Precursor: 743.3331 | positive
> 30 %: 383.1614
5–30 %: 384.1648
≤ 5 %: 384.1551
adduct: [2M+Na]+
formula: C19H25ClN4O
rdbe: 9
instrument: Bruker timsTOF Pro 2
collision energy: 60 eV
ccs: 266.9
